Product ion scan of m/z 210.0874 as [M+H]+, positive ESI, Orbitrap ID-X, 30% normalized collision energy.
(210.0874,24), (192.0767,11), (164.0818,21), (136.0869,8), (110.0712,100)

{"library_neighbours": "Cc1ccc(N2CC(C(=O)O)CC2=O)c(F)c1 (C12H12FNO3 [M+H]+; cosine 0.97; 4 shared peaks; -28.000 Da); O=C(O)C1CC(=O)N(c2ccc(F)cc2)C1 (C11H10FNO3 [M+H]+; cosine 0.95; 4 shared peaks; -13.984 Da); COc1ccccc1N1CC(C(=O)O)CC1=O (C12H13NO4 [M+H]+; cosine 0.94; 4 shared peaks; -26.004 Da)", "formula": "C9H11N3O3", "fragments": "192.0767 C9H10N3O2+, 164.0818 C8H10N3O+, 136.0869 C7H10N3+, 110.0712 C5H8N3+", "neutral_losses": "H2O (water) to 192.0767; CH2O2 (formic acid (or H2O + CO)) to 164.0818", "smiles": "Cn1ccc(N2CC(C(=O)O)CC2=O)n1", "name": "1-(1-methyl-1H-pyrazol-3-yl)-5-oxopyrrolidine-3-carboxylic acid"}
